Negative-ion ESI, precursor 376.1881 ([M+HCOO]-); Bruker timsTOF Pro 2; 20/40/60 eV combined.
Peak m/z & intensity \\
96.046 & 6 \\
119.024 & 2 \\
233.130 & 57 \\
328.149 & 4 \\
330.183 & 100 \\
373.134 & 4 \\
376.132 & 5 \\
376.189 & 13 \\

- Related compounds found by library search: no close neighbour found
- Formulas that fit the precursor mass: C18H25N3O3 (+0.9 ppm), C15H26FN3O4 (-2.5 ppm), C10H26FN5O6 (+9.6 ppm); 23 CHNOPSFCl formulas within 10 ppm
- From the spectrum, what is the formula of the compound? C18H25N3O3
- Annotate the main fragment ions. 330.183 C18H24N3O3-, 233.130 C13H17N2O2-, 96.046 C5H6NO-
- Loss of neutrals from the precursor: CH2O2 (formic acid from the adduct) to 330.183
- Structure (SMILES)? c1cc(OC)ccc1C1(CNC(=O)NC2CC(=O)N(C)C2)CCC1
